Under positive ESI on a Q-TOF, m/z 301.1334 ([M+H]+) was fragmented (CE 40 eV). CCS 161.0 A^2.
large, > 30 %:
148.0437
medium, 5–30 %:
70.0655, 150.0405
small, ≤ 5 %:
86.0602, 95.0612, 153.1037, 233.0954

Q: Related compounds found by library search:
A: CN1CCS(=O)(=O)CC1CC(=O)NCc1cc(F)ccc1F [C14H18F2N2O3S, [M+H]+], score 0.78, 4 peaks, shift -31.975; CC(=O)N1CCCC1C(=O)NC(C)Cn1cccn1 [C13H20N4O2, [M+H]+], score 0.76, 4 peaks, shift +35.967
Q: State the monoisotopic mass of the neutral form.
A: 300.1256
Q: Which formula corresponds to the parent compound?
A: C12H20N4O3S
Q: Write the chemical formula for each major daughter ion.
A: 148.0437 C5H10NO2S+; 86.0602 C4H8NO+; 70.0655 C4H8N+
Q: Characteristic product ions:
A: 70.0655 = pyrrolinium (proline/pyrrolidine immonium)
Q: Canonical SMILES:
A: CC(Cn1cccn1)NC(=O)C1CCCN1S(C)(=O)=O
